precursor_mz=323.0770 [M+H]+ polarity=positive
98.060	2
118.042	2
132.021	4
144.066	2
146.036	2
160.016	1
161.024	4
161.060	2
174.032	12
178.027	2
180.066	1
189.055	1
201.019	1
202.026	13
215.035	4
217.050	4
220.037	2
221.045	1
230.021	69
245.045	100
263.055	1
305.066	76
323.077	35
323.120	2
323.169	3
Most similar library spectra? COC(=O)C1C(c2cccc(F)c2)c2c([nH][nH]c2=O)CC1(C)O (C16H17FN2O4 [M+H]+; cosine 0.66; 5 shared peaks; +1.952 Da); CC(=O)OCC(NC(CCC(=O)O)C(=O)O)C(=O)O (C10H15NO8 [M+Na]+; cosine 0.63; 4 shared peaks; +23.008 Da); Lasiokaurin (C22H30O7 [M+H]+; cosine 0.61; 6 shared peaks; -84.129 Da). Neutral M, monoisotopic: 322.0689. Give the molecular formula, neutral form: C15H14O8. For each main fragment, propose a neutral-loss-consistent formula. 305.066 C15H13O7+; 245.045 C13H9O5+; 230.021 C12H6O5+; 202.026 C11H6O4+; 174.032 C10H6O3+. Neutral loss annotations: H2O (water) to 305.066. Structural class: Organoheterocyclic compounds > Benzopyrans > 1-benzopyrans. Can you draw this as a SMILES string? C1c2oc3cc(O)c(O)c(C(=O)OC)c3c(=O)c2COC1(C)O. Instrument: Orbitrap ID-X. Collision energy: merged NCE 15/20/60.
